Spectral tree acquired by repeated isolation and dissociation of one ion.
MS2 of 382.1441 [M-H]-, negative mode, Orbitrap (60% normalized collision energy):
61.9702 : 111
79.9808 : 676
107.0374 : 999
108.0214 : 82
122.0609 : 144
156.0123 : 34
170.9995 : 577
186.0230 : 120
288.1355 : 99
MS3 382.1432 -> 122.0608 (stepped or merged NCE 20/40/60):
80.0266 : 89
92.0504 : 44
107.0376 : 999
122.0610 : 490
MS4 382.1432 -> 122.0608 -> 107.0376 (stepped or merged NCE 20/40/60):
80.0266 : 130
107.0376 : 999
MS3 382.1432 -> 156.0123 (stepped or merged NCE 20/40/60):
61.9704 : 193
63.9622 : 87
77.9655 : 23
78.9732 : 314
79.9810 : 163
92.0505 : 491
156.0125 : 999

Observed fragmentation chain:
C17H24N3O5S- -(C10H16N2O4S)-> C7H8NO- -(CH3)-> C6H5NO-
C17H24N3O5S- -(C11H18N2O3)-> C6H6NO2S-
1. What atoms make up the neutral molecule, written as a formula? C17H25N3O5S
2. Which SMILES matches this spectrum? C=CCN1CCCC1CNC(=O)c1cc(S(N)(=O)=O)cc(OC)c1OC
3. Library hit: Veralipride
